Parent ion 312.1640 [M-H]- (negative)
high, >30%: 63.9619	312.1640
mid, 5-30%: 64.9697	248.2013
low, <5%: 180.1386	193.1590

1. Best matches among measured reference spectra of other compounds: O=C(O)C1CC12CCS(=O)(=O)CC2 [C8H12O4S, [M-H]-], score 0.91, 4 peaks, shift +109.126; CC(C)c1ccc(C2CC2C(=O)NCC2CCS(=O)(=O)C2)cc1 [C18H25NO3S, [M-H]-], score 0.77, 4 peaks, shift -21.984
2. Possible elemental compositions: C16H27NO3S (+0.4 ppm), C14H21F2N5O (-0.4 ppm), C14H29F2NS2 (+1.0 ppm), C16H25ClFN3 (-2.6 ppm), C17H20FN5 (+3.2 ppm); 11 CHNOPSFCl formulas within 5 ppm
3. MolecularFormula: C16H27NO3S
4. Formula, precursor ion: C16H26NO3S-
5. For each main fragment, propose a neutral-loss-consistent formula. 248.2013 C16H26NO-, 64.9697 HO2S-, 63.9619 O2S-
6. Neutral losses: O2S (sulfur dioxide) to 248.2013
7. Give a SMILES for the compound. O=C(NC1CCS(=O)(=O)CC1)C1CCC2CCCCC2C1
8. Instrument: Orbitrap ID-X
9. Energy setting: merged NCE 20/45/60
